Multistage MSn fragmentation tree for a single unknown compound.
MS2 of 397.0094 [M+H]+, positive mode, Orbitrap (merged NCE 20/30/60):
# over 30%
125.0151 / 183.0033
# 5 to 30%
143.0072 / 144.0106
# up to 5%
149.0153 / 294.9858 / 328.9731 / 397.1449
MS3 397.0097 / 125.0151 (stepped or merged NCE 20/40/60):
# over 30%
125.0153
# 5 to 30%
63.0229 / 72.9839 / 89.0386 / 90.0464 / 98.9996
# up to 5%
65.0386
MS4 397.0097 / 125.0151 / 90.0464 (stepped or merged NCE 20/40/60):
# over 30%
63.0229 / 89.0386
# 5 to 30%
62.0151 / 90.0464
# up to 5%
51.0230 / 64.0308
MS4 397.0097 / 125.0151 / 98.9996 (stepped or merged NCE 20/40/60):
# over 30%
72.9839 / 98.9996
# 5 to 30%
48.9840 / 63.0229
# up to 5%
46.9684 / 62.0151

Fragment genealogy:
C18H16Cl3N2S+, minus C11H10Cl2N2S gives C7H6Cl+, minus Cl gives C7H6+
C18H16Cl3N2S+, minus C11H10Cl2N2S gives C7H6Cl+, minus C2H2 gives C5H4Cl+
Formula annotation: C18H15Cl3N2S
Compound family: Halobenzenes
Compound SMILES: n1ccn(CC(SCc2ccc(Cl)cc2)c2ccc(Cl)cc2Cl)c1
Structure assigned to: sulconazole
